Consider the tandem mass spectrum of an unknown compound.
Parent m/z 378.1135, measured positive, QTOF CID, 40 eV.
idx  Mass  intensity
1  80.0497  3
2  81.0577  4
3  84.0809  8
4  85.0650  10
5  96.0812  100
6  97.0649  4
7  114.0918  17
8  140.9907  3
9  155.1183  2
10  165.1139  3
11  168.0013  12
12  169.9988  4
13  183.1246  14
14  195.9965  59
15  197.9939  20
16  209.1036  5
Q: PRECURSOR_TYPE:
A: [M+H]+
Q: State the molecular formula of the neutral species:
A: C17H17ClFN5O2
Q: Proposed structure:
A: O=C(c1[nH]c2ccc(F)cc2c1Cl)N1CCCC(O)(Cn2ccnn2)C1
